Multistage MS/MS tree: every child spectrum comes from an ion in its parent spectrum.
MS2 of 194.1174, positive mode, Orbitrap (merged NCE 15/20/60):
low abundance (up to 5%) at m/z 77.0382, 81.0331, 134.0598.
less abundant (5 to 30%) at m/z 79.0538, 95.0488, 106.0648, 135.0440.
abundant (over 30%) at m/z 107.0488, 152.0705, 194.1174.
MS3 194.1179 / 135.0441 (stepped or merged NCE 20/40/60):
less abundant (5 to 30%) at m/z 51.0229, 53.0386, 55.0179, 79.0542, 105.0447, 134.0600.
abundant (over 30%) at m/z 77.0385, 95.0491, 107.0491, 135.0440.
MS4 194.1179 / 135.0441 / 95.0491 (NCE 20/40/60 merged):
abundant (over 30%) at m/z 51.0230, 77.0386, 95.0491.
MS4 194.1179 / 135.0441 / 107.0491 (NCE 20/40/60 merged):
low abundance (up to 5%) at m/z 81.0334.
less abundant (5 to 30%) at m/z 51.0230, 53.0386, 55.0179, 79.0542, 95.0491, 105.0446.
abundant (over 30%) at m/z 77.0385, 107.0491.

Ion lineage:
C11H16NO2+, minus C3H9N gives C8H7O2+, minus C2O gives C6H7O+
C11H16NO2+, minus C3H9N gives C8H7O2+, minus CO gives C7H7O+
- Give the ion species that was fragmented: [M+H-H2O]+
- Assigned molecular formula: C11H17NO3
- Compound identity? Isoproterenol
- Please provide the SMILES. CC(C)NCC(O)c1ccc(O)c(O)c1
